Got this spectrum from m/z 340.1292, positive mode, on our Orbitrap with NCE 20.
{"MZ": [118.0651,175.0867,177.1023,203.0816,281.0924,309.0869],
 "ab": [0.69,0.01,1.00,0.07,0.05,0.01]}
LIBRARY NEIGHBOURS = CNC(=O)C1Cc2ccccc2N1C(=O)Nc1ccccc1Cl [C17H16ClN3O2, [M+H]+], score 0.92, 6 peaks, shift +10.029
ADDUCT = [M+H]+
FORMULA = C18H17N3O4
FRAGMENTS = 203.0816 C11H11N2O2+, 177.1023 C10H13N2O+, 118.0651 C8H8N+
SMILES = CNC(=O)C1Cc2ccccc2N1C(=O)Nc1ccc2c(c1)OCO2
